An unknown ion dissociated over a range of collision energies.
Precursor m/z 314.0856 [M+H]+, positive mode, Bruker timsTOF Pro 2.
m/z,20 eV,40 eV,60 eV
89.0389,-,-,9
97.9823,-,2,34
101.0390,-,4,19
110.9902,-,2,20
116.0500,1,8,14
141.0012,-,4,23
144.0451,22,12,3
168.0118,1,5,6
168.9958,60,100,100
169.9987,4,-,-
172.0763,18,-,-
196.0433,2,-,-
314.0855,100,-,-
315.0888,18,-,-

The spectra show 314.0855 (C17H16NO3S+) as the strongest signal at low energy, with 168.9958 (C7H5O3S+) taking its place at high energy.
formula: C17H15NO3S
smiles: C#Cc1cccc(N(CC)C(=O)c2ccc(C(=O)OC)s2)c1
